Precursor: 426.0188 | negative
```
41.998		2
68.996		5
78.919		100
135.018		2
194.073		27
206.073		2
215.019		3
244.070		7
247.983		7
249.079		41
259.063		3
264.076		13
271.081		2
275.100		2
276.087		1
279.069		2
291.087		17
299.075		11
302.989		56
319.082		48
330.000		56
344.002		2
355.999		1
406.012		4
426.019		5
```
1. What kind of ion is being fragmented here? [M-H]-
2. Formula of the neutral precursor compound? C16H13BrF3N5O
3. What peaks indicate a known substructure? 78.919 = bromide
4. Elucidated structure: N#CCNC(=O)c1nn2c(c1Br)NC(c1ccccc1)CC2C(F)(F)F
5. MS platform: Orbitrap ID-X
6. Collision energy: NCE 30
